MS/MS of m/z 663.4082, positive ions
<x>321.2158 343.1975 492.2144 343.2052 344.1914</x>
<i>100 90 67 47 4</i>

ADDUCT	[2M+Na]+
FORMULA	C18H28N2O3
RDBE	6
INSTRUMENT	Bruker timsTOF Pro 2
COLLISION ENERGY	20 eV
CCS	245.4
